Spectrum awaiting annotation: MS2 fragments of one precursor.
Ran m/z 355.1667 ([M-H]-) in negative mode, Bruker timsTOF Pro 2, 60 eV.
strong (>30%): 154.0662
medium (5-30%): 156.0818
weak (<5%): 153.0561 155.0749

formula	C20H24N2O4
name	3-[1-(1-methyl-5-phenyl-1H-pyrrol-2-yl)-N-(oxan-4-yl)formamido]propanoic acid
smiles	c1(-c2ccccc2)ccc(C(=O)N(CCC(=O)O)C2CCOCC2)n1C
